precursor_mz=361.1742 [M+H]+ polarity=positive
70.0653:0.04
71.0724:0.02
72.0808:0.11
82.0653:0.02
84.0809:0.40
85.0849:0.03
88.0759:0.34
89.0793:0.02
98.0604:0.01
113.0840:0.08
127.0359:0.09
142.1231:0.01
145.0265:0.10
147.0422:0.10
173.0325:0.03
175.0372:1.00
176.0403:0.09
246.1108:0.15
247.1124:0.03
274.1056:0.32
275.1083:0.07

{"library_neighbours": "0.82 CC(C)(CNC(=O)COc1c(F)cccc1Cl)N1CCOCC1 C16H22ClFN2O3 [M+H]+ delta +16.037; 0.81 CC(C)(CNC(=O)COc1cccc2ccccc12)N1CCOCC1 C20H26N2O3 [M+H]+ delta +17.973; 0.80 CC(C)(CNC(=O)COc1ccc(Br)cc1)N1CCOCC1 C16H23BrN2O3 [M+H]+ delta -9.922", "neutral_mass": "360.1661", "candidate_formulas": "C9H26Cl2N10O (+0.3 ppm), C20H25FN2OS (-0.7 ppm), C17H23F3N2O3 (+2.3 ppm), C14H30ClFN2O3S (+5.4 ppm), C23H21FN2O (+8.7 ppm); 69 CHNOPSFCl formulas within 10 ppm", "formula": "C17H23F3N2O3", "fragments": "274.1056 C13H15F3NO2+; 246.1108 C12H15F3NO+; 175.0372 C8H6F3O+; 147.0422 C7H6F3+; 145.0265 C7H4F3+; 88.0759 C4H10NO+; 84.0809 C5H10N+; 72.0808 C4H10N+", "groups": "amide; tertiary amine; benzene ring; morpholine; trifluoromethyl", "smiles": "CC(C)(CNC(=O)COc1cccc(C(F)(F)F)c1)N1CCOCC1", "instrument": "Bruker timsTOF Pro 2", "collision_energy": "40 eV", "ccs": "178.5"}
